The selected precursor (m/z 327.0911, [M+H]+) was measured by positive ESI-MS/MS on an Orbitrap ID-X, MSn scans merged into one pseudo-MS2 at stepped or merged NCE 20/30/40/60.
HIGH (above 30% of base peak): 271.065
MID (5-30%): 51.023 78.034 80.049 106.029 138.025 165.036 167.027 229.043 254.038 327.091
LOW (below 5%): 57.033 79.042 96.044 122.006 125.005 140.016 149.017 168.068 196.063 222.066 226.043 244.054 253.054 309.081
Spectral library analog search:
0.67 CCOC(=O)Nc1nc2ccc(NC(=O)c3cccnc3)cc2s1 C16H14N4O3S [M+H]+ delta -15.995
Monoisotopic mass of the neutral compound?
326.0837
Which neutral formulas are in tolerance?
C16H14N4O2S (+0.2 ppm), C12H17ClF2N2O4 (-2.0 ppm), C13H15FN4O3S (-3.3 ppm); 40 CHNOPSFCl formulas within 5 ppm
Molecular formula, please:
C16H14N4O2S
Peak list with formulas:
271.065 C13H11N4OS+, 254.038 C13H8N3OS+, 253.054 C13H9N4S+, 165.036 C7H7N3S+, 106.029 C6H4NO+, 80.049 C5H6N+, 78.034 C5H4N+
Output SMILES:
c1cc2nc(NC(=O)CC)sc2cc1NC(=O)c1cccnc1
Any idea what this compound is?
N-[2-(propionylamino)-1,3-benzothiazol-6-yl]nicotinamide
